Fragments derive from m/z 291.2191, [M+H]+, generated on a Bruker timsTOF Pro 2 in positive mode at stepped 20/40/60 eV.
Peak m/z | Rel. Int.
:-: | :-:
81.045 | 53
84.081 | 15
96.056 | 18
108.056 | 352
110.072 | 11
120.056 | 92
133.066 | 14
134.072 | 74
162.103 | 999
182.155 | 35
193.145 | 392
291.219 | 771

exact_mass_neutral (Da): 290.2107
Interpret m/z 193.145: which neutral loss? C6H10O
Determine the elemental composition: C16H26N4O
Ring/double-bond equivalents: 6
Groups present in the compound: amide, aniline nitrogen, pyrrolidine
Molecular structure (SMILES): CCC(C)CC(=O)N(C)CC1CCCN1c1cccnn1
